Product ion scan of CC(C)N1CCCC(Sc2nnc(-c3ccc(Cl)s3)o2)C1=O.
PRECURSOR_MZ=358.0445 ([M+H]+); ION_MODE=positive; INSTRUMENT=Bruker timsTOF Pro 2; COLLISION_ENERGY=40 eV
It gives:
strong (>30%): 102.038 [C4H8NS+] 130.032 [C5H8NOS+] 144.084 [C7H14NS+] 172.079 [C8H14NOS+]
medium (5-30%): 87.027 [C4H7S+] 126.092 [C7H12NO+] 141.115 [C8H15NO+] 142.959
CCS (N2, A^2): 181.8
